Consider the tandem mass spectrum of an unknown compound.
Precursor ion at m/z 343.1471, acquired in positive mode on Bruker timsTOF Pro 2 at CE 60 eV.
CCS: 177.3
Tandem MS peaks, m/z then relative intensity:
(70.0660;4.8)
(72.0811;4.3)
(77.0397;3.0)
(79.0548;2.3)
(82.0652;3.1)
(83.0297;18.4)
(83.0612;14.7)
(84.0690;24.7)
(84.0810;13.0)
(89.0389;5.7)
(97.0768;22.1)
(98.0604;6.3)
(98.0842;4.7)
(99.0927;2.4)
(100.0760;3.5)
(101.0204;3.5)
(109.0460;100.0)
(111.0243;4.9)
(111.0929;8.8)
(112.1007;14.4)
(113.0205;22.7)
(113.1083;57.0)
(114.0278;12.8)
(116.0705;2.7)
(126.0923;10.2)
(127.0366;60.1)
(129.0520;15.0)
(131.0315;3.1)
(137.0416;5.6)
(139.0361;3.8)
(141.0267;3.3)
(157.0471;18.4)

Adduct [M+H]+ -> M = 343.1471 - 1.0073 = 342.1398 Da
Taking C16H20F2N2O4 from the 66 candidates at 10 ppm (+2.1 ppm error, RDBE 7).
Fragments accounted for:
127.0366 C7H5F2+, loss of C9H16N2O4
113.1083 C6H13N2+, loss of C10H8F2O4
113.0205 C6H3F2+, loss of C10H18N2O4
97.0768 C5H9N2+, loss of C11H12F2O4
84.0690 C4H8N2+, loss of C12H13F2O4
Which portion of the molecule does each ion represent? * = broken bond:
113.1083 *C(C)N1CCN(*)CC1
113.0205 *c1cccc(F)c1F
84.0690 *N1CCN(*)CC1
The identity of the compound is CC(Oc1cccc(F)c1F)C(=O)N1CCN(C(C)C(=O)O)CC1, formula C16H20F2N2O4.
